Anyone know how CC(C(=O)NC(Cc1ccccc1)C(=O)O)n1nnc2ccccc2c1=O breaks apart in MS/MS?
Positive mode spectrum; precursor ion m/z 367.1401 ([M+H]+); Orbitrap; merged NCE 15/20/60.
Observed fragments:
HIGH | 120.080 [C8H10N+]; 121.028; 129.069; 146.060 [C9H8NO+]; 146.096 [C10H12N+]; 164.071 [C9H10NO2+]; 192.102 [C11H14NO2+]
MID | 118.065 [C8H8N+]
